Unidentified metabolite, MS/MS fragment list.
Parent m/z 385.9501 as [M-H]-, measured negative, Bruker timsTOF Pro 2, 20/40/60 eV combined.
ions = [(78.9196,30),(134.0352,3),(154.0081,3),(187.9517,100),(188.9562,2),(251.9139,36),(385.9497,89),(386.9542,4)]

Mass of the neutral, [M-H]- basis: 385.9501 + 1.0073 = 386.9574 Da
Elemental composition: C14H11BrFNO4S, -0.6 ppm, RDBE 9.
Working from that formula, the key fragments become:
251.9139 C6H4BrFNO2S-, loss of C8H6O2
187.9517 C6H4BrFN-, loss of C8H6O4S
78.9196 Br-, loss of C14H10FNO4S; bromide
Fragment-to-structure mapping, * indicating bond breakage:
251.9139 *S(=O)(=O)Nc1ccc(F)cc1Br
187.9517 *Nc1ccc(F)cc1Br
Hence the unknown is Cc1ccc(C(=O)O)cc1S(=O)(=O)Nc1ccc(F)cc1Br, corresponding to C14H11BrFNO4S.
